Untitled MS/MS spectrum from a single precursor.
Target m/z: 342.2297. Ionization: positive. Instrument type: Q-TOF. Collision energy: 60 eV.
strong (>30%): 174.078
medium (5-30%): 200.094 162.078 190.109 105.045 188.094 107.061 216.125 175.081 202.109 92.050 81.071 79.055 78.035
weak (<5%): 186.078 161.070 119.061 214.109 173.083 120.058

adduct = [M+H]+
formula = C19H27N5O
smiles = CCN(CC1CC1)c1nnc(-c2ccccn2)n1CC1CCCCO1
